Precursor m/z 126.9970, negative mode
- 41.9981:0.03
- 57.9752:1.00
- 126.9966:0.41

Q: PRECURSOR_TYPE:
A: [M-H]-
Q: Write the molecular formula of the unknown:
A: C4H4N2OS
Q: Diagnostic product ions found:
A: 41.9981 = cyanate
Q: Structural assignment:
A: O=c1ccnc(S)[nH]1
Q: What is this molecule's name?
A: 2-thiouracil
Q: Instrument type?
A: Orbitrap ID-X
Q: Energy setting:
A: stepped or merged NCE 20/30/60
